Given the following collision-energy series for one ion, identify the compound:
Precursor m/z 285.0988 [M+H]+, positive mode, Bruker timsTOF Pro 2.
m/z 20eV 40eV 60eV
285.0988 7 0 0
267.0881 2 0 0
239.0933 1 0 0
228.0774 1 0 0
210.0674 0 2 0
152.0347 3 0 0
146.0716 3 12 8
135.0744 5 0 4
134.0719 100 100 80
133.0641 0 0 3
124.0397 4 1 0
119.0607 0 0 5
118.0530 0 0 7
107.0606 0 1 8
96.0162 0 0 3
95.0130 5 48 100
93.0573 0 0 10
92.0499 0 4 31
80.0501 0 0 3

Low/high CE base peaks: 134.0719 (C7H8N3+) / 95.0130 (C5H3O2+).
Fragments: 146.0716 C8H8N3+; 134.0719 C7H8N3+; 95.0130 C5H3O2+
Formula: C14H12N4O3
Smiles: O=C(CNC(=O)c1ccoc1)Nc1nc2ccccc2[nH]1
